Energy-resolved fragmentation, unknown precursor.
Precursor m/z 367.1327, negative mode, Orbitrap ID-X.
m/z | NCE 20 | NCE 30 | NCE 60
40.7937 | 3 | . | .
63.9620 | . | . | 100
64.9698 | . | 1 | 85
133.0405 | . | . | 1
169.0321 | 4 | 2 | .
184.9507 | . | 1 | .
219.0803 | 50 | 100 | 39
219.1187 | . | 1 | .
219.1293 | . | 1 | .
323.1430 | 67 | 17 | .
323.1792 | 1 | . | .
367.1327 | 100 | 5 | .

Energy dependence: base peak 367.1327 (C17H23N2O5S-) at low CE -> 63.9620 (O2S-) at high CE.
- Adduct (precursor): [M-H]-
- MS2 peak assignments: 323.1430 C16H23N2O3S-; 219.0803 C8H15N2O3S-; 64.9698 HO2S-; 63.9620 O2S-
- Which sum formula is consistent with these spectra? C17H24N2O5S
- Structure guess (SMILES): Cc1cc(S(=O)(=O)N2CCC3OCCN(C)C3C2)cc(C(=O)O)c1C
